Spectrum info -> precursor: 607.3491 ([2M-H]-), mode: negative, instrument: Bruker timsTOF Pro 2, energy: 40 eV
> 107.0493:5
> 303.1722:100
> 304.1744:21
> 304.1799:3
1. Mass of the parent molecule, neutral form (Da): 304.1787
2. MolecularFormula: C17H24N2O3
3. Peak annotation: 303.1722 C17H23N2O3-; 107.0493 C7H7O-
4. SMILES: O=C(Cc1cccc(O)c1)NCCNC(=O)CC1CCCC1
5. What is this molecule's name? N-[2-(2-cyclopentylacetamido)ethyl]-2-(3-hydroxyphenyl)acetamide
